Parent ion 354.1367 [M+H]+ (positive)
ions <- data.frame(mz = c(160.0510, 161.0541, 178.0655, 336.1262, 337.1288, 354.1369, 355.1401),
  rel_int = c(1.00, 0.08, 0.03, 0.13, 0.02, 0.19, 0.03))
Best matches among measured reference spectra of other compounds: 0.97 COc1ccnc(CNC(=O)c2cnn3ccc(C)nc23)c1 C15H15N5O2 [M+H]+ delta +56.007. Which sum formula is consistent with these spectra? C18H16FN5O2. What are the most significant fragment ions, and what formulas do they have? 336.1262 C18H15FN5O+, 160.0510 C8H6N3O+. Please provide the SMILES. Cc1ccn2ncc(C(=O)NC3CCN(c4ccccc4F)C3=O)c2n1. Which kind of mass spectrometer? Bruker timsTOF Pro 2. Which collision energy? 20 eV. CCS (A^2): 180.8.
